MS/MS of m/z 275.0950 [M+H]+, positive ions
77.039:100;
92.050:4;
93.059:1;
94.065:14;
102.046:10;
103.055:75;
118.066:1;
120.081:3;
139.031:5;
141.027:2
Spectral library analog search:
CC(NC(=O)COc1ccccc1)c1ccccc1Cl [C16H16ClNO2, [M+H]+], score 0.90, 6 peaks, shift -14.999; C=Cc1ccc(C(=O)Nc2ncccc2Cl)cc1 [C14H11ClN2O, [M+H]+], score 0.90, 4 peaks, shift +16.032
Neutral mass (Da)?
274.0873
Candidate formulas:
C10H12F2N4O3 (-0.1 ppm), C15H15ClN2O (+1.6 ppm), C13H19FOS2 (+5.8 ppm), C8H17F2N2O4P (-6.1 ppm), C9H20Cl2N2O3 (+9.6 ppm); 33 CHNOPSFCl formulas within 10 ppm
Assigned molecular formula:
C15H15ClN2O
Can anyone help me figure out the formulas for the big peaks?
139.031 C8H8Cl+, 103.055 C8H7+, 102.046 C8H6+, 94.065 C6H8N+, 92.050 C6H6N+, 77.039 C6H5+
Groups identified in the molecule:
amide; aniline nitrogen; benzene ring; aryl chloride
Please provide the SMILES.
c1cccc(Cl)c1C(C)Nc1cccc(C(N)=O)c1
MS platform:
Bruker timsTOF Pro 2
Collision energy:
60 eV
CCS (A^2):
160.8
